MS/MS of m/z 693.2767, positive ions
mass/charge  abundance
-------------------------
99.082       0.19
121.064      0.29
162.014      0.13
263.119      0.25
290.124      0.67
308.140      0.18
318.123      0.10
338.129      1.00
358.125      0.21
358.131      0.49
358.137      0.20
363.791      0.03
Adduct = [2M+Na]+
Neutral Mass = 335.1445
Formula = C17H19F2N3O2
Precursor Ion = C34H38F4N6NaO4+
Rdbe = 9
Smiles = CCC1CCC(C(=O)Nc2cnn(-c3ccccc3)c2C(F)F)O1
Name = N-[5-(difluoromethyl)-1-phenyl-1H-pyrazol-4-yl]-5-ethyloxolane-2-carboxamide
Instrument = Bruker timsTOF Pro 2
Collision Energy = 60 eV
Ccs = 257.8
